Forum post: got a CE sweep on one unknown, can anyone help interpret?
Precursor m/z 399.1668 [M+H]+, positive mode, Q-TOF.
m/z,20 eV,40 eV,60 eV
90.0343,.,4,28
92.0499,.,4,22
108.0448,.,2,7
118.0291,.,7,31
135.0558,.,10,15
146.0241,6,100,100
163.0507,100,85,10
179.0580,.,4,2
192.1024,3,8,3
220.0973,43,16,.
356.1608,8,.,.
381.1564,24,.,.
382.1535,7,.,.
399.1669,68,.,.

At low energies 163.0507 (C8H7N2O2+) dominates the spectrum; 146.0241 (C8H4NO2+) does so at high energies.
fragments	381.1564 C20H21N4O4+; 220.0973 C12H14NO3+; 163.0507 C8H7N2O2+; 146.0241 C8H4NO2+; 135.0558 C7H7N2O+; 118.0291 C7H4NO+; 92.0499 C6H6N+; 90.0343 C6H4N+
formula	C20H22N4O5
smiles	COc1cc(OC)cc(N2CCC(NC(=O)c3cccc(NC(N)=O)c3)C2=O)c1
name	3-(carbamoylamino)-N-[1-(3,5-dimethoxyphenyl)-2-oxopyrrolidin-3-yl]benzamide
